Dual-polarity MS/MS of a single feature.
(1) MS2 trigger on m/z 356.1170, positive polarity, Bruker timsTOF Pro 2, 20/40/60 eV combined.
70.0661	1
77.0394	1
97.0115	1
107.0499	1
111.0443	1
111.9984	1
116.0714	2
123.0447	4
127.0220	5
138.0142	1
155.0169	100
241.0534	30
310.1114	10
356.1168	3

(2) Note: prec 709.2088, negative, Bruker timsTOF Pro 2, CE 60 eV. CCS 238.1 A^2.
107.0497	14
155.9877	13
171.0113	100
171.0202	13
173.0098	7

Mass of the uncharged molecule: 355.1097 from 356.1170 as [M+H]+, 355.1080 from 709.2088 as [2M-H]-.
Question: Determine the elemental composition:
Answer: C16H21NO6S
Question: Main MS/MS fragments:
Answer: from the [M+H]+ precursor, 310.1114 C15H20NO4S+, 241.0534 C11H13O4S+, 155.0169 C7H7O2S+, 127.0220 C6H7OS+
Question: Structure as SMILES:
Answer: c1cc(S(=O)(=O)CC(C)C(=O)N2CCCC2C(=O)O)ccc1OC
